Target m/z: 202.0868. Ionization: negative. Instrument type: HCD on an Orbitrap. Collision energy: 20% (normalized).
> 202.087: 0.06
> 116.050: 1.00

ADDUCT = [M-H]-
NEUTRAL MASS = 203.0946
CANDIDATE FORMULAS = C7H14ClN5 (+1.5 ppm), C12H13NO2 (-2.7 ppm), C7H13F4NO (+3.7 ppm), C5H10FN7O (+4.9 ppm)
FORMULA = C12H13NO2
SMILES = CC(Cn1ccc2ccccc21)C(=O)O
NAME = 3-(1H-Indol-1-yl)-2-methylpropanoic acid
